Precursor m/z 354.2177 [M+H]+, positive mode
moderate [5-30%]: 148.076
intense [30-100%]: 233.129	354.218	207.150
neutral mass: 353.2103
formula: C21H27N3O2
smiles: C1CCCc2cc(C(=O)NCC3CCN(c4ccccc4OC)C3)[nH]c21
instrument: Orbitrap ID-X
collision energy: NCE 20
